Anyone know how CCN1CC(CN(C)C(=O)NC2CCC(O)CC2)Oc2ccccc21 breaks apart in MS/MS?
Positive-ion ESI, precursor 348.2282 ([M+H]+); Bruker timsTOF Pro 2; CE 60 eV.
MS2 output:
# Large, 30-100%
120.0449 [C7H6NO+]; 146.0605 [C9H8NO+]; 148.0764 [C9H10NO+]
# Medium, 5-30%
77.0386 [C6H5+]; 79.0541 [C6H7+]; 81.0700 [C6H9+]; 91.0546 [C7H7+]; 93.0334 [C6H5O+]; 95.0494 [C6H7O+]; 103.0541 [C8H7+]; 118.0650 [C8H8N+]; 122.0605 [C7H8NO+]; 133.0526 [C8H7NO+]; 134.0599 [C8H8NO+]; 136.0764 [C8H10NO+]; 150.0918 [C9H12NO+]; 164.1068 [C10H14NO+]; 174.0921 [C11H12NO+]; 176.1074 [C11H14NO+]
# Small, 0-5%
145.0522 [C9H7NO+]
